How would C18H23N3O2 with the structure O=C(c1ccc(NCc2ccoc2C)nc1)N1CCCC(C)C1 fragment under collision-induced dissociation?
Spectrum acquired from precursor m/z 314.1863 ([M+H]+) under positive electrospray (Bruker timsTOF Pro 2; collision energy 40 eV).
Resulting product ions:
(82.028 2.4)
(95.049 100.0)
(98.097 25.6)
(106.029 4.5)
(121.040 12.1)
(123.056 15.1)
(135.056 31.5)
(199.087 2.3)
(220.145 20.4)
(232.145 30.6)
(296.175 2.4)
Ion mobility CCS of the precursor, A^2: 181.8
